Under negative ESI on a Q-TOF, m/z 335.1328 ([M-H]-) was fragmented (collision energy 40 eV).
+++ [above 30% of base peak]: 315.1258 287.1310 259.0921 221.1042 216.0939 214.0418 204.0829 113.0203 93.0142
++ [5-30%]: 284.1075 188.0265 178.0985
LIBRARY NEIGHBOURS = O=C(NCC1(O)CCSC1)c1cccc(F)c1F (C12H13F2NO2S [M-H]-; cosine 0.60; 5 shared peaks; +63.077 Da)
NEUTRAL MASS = 336.1398
CANDIDATE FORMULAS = C16H18F2N4O2 (+0.9 ppm), C10H20F4N4O4 (-5.9 ppm), C10H21ClN8O3 (-7.3 ppm); 58 CHNOPSFCl formulas within 10 ppm
FORMULA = C16H18F2N4O2
PRECURSOR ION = C16H17F2N4O2-
SMILES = COCc1n[nH]c(C2CCCCN2C(=O)c2cc(F)ccc2F)n1
NAME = 1-(2,5-difluorobenzoyl)-2-[3-(methoxymethyl)-1H-1,2,4-triazol-5-yl]piperidine
